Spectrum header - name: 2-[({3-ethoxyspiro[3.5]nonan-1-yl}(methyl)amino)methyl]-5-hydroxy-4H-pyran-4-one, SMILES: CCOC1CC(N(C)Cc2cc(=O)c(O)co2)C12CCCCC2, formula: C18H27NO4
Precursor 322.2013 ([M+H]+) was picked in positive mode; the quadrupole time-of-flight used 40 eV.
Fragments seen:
+++, above 30% of base peak at m/z 77.0389 [C6H5+]	79.0545 [C6H7+]	93.0705 [C7H9+]	121.1019 [C9H13+].
++, 5-30% at m/z 67.0547 [C5H7+]	69.0700 [C5H9+]	81.0701 [C6H9+]	85.0651 [C5H9O+]	91.0547 [C7H7+]	95.0861 [C7H11+]	125.0242 [C6H5O3+].
+, below 5% at m/z 97.0289 [C5H5O2+]	97.0649 [C6H9O+]	105.0707 [C8H9+]	119.0862 [C9H11+]	139.1131 [C9H15O+].
CCS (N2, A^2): 178.9
